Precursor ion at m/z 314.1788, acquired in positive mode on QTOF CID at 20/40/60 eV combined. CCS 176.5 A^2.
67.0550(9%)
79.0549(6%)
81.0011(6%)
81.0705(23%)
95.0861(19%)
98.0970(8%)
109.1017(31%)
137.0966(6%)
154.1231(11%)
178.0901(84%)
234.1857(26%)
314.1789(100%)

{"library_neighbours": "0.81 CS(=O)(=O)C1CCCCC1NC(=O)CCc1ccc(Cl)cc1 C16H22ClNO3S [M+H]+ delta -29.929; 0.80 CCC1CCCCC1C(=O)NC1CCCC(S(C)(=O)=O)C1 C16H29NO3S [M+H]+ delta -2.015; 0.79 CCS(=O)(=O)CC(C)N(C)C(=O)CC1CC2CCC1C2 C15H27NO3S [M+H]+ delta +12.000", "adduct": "[M+H]+", "formula": "C16H27NO3S", "smiles": "CS(=O)(=O)C1CCCC(NC(=O)CC2CC3CCC2C3)C1"}
